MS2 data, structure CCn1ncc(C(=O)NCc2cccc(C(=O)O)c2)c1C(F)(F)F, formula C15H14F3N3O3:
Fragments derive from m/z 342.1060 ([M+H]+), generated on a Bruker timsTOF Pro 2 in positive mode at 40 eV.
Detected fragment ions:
```
135.044[100.0] [C8H7O2+]
137.040[16.4]
191.043[16.0] [C7H6F3N2O+]
107.049[4.7] [C7H7O+]
163.012[4.2] [C5H2F3N2O+]
77.039[3.8] [C6H5+]
79.054[3.1] [C6H7+]
89.039[2.0] [C7H5+]
```
CCS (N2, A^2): 176.5
